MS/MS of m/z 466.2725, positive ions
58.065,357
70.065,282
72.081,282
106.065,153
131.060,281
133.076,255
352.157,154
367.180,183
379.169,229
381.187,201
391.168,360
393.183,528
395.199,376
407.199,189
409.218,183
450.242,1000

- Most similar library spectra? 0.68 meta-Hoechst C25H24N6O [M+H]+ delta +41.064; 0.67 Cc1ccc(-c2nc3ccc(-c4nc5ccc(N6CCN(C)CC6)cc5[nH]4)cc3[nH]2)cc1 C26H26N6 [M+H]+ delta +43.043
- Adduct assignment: [M+H]+
- What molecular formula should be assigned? C28H31N7
- Predicted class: Phenylbenzimidazoles
- Translate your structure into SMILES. Cc1cc(N(C)C)ccc1-c1nc2ccc(-c3nc4ccc(N5CCN(C)CC5)cc4[nH]3)cc2[nH]1
- Identify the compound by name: Methylproamine
- Which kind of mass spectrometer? Orbitrap ID-X
- CE: NCE 75
